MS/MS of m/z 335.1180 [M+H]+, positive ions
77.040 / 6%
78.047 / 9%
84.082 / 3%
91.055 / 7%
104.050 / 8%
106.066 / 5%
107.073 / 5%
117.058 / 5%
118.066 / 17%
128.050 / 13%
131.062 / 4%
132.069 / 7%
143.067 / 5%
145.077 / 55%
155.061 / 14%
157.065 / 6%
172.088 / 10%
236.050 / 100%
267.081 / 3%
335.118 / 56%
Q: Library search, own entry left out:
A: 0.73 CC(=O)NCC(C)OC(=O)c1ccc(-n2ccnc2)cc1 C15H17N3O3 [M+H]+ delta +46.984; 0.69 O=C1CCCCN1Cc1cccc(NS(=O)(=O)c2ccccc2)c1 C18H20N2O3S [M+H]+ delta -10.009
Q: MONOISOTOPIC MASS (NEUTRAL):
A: 334.1100
Q: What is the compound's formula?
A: C15H18N4O3S
Q: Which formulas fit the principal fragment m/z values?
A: 236.050 C10H10N3O2S+, 155.061 C10H7N2+, 145.077 C9H9N2+, 128.050 C9H6N+, 118.066 C8H8N+
Q: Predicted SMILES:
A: O=C1CCCCN1Cc1cccc(NS(=O)(=O)c2cn[nH]c2)c1
Q: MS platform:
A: Bruker timsTOF Pro 2
Q: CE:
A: stepped 20/40/60 eV
Q: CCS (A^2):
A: 174.6
